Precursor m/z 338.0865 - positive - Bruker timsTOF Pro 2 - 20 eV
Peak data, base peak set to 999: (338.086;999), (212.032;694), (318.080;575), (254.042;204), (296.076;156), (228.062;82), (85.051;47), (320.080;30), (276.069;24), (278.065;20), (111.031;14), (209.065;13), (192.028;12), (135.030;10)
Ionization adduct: [M+H]+
What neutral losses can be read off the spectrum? FH (hydrogen fluoride) to 318.080
Determine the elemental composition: C14H10F3N5O2
What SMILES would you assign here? Cc1onc(-c2ccc(C(F)(F)F)cc2)c1C(=O)Nc1nnc[nH]1
